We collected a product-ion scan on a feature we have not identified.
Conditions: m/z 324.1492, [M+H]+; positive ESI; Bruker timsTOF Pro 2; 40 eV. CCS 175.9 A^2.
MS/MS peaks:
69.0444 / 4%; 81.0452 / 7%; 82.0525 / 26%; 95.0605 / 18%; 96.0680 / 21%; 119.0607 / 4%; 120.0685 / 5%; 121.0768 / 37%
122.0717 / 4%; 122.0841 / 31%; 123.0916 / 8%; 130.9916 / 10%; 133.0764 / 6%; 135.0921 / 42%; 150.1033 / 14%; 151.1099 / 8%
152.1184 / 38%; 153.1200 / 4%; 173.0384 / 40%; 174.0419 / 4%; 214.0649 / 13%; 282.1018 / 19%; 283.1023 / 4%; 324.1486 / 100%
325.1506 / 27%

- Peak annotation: 152.1184 C8H14N3+; 135.0921 C8H11N2+; 121.0768 C7H9N2+
- Fragment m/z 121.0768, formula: C7H9N2+
- What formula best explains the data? C14H21N5O2S
- SMILES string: n12ccnc1CCC(CNS(=O)(=O)c1cn(C(C)C)cn1)C2
